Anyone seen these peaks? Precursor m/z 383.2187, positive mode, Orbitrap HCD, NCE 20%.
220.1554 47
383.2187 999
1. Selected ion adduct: [M+H]+
2. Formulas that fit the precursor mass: C20H26N6O2 (-0.8 ppm), C22H29F3O2 (-1.4 ppm), C17H35O7P (-1.6 ppm), C13H31FN8S2 (+4.5 ppm), C20H28F6 (+5.0 ppm); 32 CHNOPSFCl formulas within 5 ppm
3. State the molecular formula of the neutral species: C20H26N6O2
4. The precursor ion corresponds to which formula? C20H27N6O2+
5. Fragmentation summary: 220.1554 C11H18N5+
6. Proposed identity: N-[(3-METHOXYPHENYL)METHYL]-4-{2-METHYL-2H,3H-IMIDAZO[1,2-C]PYRIMIDIN-7-YL}PIPERAZINE-1-CARBOXAMIDE
7. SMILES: COc1cccc(CNC(=O)N2CCN(C3=CC4=NC(C)CN4C=N3)CC2)c1
